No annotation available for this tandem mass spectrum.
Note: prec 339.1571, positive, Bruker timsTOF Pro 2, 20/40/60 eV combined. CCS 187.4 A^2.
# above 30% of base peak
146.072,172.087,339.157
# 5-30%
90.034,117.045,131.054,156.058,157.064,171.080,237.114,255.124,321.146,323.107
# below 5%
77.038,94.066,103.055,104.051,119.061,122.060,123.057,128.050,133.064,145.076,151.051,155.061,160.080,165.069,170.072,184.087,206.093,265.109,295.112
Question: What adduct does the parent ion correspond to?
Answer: [M+H]+
Question: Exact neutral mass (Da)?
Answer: 338.1491
Question: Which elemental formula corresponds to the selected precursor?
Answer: C17H19N6O2+
Question: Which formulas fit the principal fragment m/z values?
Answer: 172.087 C10H10N3+, 146.072 C8H8N3+, 117.045 C7H5N2+
Question: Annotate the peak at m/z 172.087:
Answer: C10H10N3+
Question: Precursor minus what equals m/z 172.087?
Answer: C7H9N3O2
Question: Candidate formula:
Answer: C17H18N6O2
Question: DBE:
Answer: 12
Question: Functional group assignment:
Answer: lactam, aniline nitrogen, nitrile, pyridine
Question: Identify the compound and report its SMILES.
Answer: Cc1noc(C2CC(=O)N(C3CN(c4ccc(C#N)c(C)n4)C3)C2)n1
